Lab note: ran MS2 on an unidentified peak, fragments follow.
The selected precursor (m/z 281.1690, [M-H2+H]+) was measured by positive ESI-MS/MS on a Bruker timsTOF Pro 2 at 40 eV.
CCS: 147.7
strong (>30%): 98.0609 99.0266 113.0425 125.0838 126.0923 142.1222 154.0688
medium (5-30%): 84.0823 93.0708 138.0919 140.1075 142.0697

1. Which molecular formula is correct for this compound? C15H26N2OS
2. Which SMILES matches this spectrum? n1c(C(C)(C)C)csc1CN1CCCC1CCCO
